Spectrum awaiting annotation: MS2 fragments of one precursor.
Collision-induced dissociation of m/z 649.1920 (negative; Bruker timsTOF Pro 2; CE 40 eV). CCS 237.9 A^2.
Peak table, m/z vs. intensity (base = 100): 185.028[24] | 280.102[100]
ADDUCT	[2M-H]-
FORMULA	C15H19NO5S
SMILES	COc1ccc(S(=O)(=O)N2CC=C(C)CC2)c(CC(=O)O)c1
